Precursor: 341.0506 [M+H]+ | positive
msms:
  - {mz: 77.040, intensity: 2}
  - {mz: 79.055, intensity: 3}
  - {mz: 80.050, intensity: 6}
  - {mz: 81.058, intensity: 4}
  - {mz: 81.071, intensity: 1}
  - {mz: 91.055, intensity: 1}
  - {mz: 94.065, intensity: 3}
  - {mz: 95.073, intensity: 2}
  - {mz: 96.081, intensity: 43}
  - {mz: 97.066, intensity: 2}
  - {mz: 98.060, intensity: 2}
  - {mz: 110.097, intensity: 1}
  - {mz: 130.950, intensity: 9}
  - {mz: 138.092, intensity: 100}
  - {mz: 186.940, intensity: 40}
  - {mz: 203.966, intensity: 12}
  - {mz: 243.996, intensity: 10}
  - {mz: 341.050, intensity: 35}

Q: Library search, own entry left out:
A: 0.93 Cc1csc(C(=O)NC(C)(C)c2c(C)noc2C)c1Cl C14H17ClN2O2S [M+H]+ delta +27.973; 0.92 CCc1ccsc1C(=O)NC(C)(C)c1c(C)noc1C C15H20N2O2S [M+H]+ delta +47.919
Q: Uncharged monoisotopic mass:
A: 340.0423
Q: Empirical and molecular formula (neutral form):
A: C14H17BrN2O3
Q: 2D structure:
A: Cc1cc(C(=O)NC(C)(C)c2c(C)noc2C)oc1Br
Q: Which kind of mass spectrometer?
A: Bruker timsTOF Pro 2
Q: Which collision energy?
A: stepped 20/40/60 eV
Q: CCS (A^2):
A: 175.4
